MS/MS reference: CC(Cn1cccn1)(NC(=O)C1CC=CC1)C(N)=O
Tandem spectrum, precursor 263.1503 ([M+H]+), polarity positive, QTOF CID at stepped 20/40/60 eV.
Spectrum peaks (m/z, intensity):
Product m/z  int  ion
65.0400  2  C5H5+
67.0552  13  C5H7+
69.0453  2  C3H5N2+
81.0459  3  C4H5N2+
84.0454  3  C4H6NO+
94.0654  3  C6H8N+
95.0505  5  C6H7O+
97.0777  3  C5H9N2+
107.0608  9  C6H7N2+
124.0874  100  C6H10N3+
150.0917  14  C9H12NO+
169.1102  4  C7H13N4O+
195.1135  16  C10H15N2O2+
218.1291  52  C12H16N3O+
246.1247  26  C13H16N3O2+
